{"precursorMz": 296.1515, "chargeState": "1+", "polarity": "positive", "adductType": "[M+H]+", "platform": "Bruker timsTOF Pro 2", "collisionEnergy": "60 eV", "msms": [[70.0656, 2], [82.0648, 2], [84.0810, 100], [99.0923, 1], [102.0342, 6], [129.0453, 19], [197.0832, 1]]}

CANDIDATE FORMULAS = C13H26FNOS2 (+0.8 ppm), C16H17N5O (+3.1 ppm), C10H19F2N5O3 (-4.6 ppm), C11H23FN3O3P (-6.4 ppm); 20 CHNOPSFCl formulas within 10 ppm
FORMULA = C16H17N5O
PRECURSOR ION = C16H18N5O+
DIAGNOSTIC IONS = 70.0656 = pyrrolinium (proline/pyrrolidine immonium)
SMILES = Cc1nnc(-c2cccc(C#N)c2)n1CC(=O)N1CCCC1
NAME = 3-{5-methyl-4-[2-oxo-2-(pyrrolidin-1-yl)ethyl]-4H-1,2,4-triazol-3-yl}benzonitrile
